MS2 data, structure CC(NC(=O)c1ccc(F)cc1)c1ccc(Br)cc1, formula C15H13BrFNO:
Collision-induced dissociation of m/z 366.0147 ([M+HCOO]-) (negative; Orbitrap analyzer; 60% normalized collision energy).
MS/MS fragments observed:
44.9976 57
78.9182 100 Br-
95.0296 13 C6H4F-
